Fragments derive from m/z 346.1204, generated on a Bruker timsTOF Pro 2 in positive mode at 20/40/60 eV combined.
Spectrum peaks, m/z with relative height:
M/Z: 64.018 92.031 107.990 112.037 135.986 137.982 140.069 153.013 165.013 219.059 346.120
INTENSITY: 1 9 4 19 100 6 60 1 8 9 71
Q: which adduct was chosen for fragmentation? [M+H]+
Molecular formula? C15H18F3N3OS
Structure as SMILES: FC(F)(F)CN(CC)CC1CCN(C(=O)c2sccc2C#N)C1
